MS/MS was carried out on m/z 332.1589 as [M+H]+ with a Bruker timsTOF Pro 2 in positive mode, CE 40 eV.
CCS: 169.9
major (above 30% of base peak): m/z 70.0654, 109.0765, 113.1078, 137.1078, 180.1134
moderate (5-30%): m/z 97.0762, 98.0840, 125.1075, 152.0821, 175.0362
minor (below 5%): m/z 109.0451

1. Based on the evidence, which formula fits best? C15H20F3N3O2
2. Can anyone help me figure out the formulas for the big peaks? 113.1078 C6H13N2+; 109.0765 C6H9N2+; 70.0654 C4H8N+
3. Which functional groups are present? amide; tertiary amine; benzene ring; piperazine; trifluoromethyl
4. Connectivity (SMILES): CN1CCN(CC(=O)NCc2ccccc2OC(F)(F)F)CC1
